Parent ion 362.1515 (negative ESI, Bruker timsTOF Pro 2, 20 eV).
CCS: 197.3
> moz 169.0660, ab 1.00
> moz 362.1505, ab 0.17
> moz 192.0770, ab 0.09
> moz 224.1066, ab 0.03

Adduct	[M-H]-
Formula	C21H21N3O3
Smiles	c1(C2CC2)noc(CNC(=O)C(C)Oc2ccc(-c3ccccc3)cc2)n1
